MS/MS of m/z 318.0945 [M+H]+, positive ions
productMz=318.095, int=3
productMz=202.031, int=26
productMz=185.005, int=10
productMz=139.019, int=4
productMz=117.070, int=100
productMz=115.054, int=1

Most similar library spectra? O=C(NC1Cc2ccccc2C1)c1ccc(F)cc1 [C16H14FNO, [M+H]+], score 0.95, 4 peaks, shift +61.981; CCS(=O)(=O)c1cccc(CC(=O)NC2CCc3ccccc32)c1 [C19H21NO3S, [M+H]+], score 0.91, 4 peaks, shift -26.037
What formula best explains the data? C17H13F2NO3
Which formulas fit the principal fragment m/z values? 202.031 C8H6F2NO3+, 185.005 C8H3F2O3+, 139.019 C7H4FO2+, 117.070 C9H9+
Suggested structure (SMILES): O=C(NC1Cc2ccccc2C1)c1ccc2c(c1)OC(F)(F)O2
Instrument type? Orbitrap ID-X
Which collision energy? NCE 30
